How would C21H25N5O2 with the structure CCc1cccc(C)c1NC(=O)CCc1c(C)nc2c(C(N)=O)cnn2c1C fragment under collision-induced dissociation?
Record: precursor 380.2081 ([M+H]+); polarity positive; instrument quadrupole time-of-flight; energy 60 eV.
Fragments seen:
77.0387 2 "C6H5+"; 78.0100 2; 94.0653 10; 130.0650 3 "C9H8N+"; 158.0716 9 "C9H8N3+";
159.0787 6; 160.0637 11; 172.0872 3 "C10H10N3+"; 173.0598 9; 174.0698 7;
186.0667 100 "C10H8N3O+"; 188.0459 7; 200.0823 12 "C11H10N3O+"; 228.0768 14 "C12H10N3O2+"; 363.1813 2 "C21H23N4O2+"
